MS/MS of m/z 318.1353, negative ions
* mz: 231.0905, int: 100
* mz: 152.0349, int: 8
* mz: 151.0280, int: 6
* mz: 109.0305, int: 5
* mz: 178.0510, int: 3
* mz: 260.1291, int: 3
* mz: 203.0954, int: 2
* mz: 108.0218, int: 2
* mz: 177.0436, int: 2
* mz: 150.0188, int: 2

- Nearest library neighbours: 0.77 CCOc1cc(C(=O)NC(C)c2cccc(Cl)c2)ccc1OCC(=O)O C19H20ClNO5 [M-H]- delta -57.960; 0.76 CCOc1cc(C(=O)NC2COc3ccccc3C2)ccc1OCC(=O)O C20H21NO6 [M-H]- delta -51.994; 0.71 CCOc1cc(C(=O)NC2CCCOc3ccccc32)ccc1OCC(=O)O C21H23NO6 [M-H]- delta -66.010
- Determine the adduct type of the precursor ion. [M-H]-
- Identify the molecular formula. C17H21NO5
- What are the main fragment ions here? 231.0905 C13H13NO3-, 178.0510 C9H8NO3-
- Deduced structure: CCOc1cc(C(=O)NC2CC=CCC2)ccc1OCC(=O)O
- MS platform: Bruker timsTOF Pro 2
- Energy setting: 40 eV
- CCS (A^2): 190.4
